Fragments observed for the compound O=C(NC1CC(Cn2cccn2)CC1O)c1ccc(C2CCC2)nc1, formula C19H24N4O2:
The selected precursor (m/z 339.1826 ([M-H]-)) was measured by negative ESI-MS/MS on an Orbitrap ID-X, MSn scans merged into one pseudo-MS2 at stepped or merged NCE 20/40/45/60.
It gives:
peak_list:
  339.1826: 100
  67.0296: 44
  41.9982: 16
  293.1405: 7
  175.0872: 6
  269.1293: 6
  311.1510: 4
  104.0505: 3
  132.0814: 3
  83.0497: 3
  337.1666: 2
